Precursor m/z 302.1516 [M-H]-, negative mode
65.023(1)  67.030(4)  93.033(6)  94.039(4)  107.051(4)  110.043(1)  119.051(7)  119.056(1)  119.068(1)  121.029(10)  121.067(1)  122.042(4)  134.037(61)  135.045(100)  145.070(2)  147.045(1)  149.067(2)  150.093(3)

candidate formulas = C8H23ClFN7O2 (+1.0 ppm), C16H21N3O3 (+1.9 ppm), C12H25F3NO2P (+4.5 ppm), C10H22N7O2P (+5.3 ppm); 20 CHNOPSFCl formulas within 10 ppm
formula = C16H21N3O3
precursor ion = C16H20N3O3-
fragments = 135.045 C8H7O2-, 121.029 C7H5O2-, 119.051 C8H7O-
smiles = CCOc1cc(CCCNC(=O)c2cc[nH]n2)ccc1OC
name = N-[3-(3-ethoxy-4-methoxyphenyl)propyl]-1H-pyrazole-3-carboxamide
instrument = Bruker timsTOF Pro 2
collision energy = 60 eV
ccs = 172.1
